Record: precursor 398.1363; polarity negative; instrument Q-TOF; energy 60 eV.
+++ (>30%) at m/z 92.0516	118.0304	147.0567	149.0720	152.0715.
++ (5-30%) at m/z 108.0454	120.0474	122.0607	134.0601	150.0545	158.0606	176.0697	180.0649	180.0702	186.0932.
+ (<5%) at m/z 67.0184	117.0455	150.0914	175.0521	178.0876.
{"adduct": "[M-H]-", "formula": "C20H21N3O6", "groups": "carboxylic acid, amide, benzene ring, piperidine, furan", "name": "2-({4-[1-(furan-2-carbonyl)piperidine-2-amido]phenyl}formamido)acetic acid", "smiles": "O=C(O)CNC(=O)c1ccc(NC(=O)C2CCCCN2C(=O)c2ccco2)cc1"}
